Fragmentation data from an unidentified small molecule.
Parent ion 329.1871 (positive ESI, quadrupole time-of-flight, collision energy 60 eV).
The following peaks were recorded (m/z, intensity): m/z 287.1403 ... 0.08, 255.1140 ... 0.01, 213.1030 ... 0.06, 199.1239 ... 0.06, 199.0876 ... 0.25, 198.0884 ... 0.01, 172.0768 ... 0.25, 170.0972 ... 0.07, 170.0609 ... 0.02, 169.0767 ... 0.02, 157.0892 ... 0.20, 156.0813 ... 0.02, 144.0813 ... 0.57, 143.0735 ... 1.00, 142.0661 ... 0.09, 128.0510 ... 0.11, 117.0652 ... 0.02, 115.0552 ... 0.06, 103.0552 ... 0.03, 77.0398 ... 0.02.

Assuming [M+H]+, what neutral mass results? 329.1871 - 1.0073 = 328.1798 Da.
Exam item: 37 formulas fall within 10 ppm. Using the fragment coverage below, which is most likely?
C19H24N2O3 +3.4 ppm, 94%
C17H21FN6 -4.1 ppm, 71%
C14H22F2N6O -7.6 ppm, 68%
C12H21FN8O2 +8.1 ppm, 73%
The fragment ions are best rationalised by C19H24N2O3 (delta +3.4 ppm, RDBE 9).
Working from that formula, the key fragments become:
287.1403 C16H19N2O3+, loss of propene (C3H6)
213.1030 C13H13N2O+, loss of C6H12O2
199.1239 C13H15N2+, loss of C6H10O3
199.0876 C12H11N2O+, loss of C7H14O2
172.0768 C11H10NO+, loss of C8H15NO2
144.0813 C10H10N+, loss of C9H15NO3
143.0735 C10H9N+, loss of C9H16NO3
142.0661 C10H8N+, loss of C9H17NO3
128.0510 C9H6N+, loss of C10H19NO3
For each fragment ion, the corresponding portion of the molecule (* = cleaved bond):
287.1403 *OCC1CN(C(=O)c2ccc3nc(C)ccc3c2)CCO1
172.0768 *C(=O)c1ccc2nc(C)ccc2c1
144.0813 *c1ccc2nc(C)ccc2c1
143.0735 *c1ccc2nc(C)ccc2c1
Solution: 2-methyl-6-{2-[(propan-2-yloxy)methyl]morpholine-4-carbonyl}quinoline (C19H24N2O3), SMILES Cc1ccc2cc(C(=O)N3CCOC(COC(C)C)C3)ccc2n1.
Remember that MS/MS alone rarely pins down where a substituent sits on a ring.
